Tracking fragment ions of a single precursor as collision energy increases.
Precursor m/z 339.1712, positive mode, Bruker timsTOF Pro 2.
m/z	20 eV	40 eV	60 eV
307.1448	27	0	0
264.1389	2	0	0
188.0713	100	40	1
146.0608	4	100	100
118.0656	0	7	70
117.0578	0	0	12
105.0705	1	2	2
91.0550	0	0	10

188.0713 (C11H10NO2+) rules the low-energy spectrum, and 146.0608 (C9H8NO+) rules the high-energy one.
adduct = [M+H]+
fragments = 307.1448 C19H19N2O2+, 188.0713 C11H10NO2+, 146.0608 C9H8NO+, 118.0656 C8H8N+, 117.0578 C8H7N+
formula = C20H22N2O3
name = 1-acetyl-N-{[2-(methoxymethyl)phenyl]methyl}-2,3-dihydro-1H-indole-5-carboxamide
smiles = COCc1ccccc1CNC(=O)c1ccc2c(c1)CCN2C(C)=O
